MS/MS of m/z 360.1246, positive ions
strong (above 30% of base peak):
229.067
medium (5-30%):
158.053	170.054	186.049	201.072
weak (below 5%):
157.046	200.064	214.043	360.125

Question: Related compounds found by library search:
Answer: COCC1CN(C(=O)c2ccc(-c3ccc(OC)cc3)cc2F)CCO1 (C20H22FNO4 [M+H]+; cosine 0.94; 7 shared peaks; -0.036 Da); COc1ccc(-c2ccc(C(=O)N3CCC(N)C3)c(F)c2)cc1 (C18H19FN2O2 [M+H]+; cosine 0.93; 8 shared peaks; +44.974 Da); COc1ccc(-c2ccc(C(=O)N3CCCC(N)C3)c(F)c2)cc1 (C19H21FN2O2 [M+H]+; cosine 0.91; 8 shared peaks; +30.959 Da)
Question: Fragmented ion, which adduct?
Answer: [M+H]+
Question: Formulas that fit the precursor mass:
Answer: C19H18FNO5 (+1.2 ppm), C11H22FN3O7S (+3.0 ppm), C17H23F2NOS2 (-4.4 ppm), C9H22ClN7O4S (+8.6 ppm), C15H14FN7O3 (+8.7 ppm); 88 CHNOPSFCl formulas within 10 ppm
Question: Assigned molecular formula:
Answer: C19H18FNO5
Question: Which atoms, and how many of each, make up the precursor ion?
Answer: C19H19FNO5+
Question: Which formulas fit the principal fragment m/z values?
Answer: 229.067 C14H10FO2+, 186.049 C12H7FO+, 158.053 C11H7F+
Question: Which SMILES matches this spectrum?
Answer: COc1ccc(-c2ccc(C(=O)N3CCOC(C(=O)O)C3)c(F)c2)cc1
Question: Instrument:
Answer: Bruker timsTOF Pro 2
Question: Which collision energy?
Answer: 20/40/60 eV combined
Question: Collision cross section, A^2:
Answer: 185.0
